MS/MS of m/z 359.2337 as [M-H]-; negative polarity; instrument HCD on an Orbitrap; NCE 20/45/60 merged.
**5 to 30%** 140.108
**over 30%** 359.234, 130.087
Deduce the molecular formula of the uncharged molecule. C21H32N2O3. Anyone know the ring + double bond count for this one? 7. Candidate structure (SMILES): CCC(C)C(NC(=O)C(C)N1CCC(Cc2ccccc2)CC1)C(=O)O.
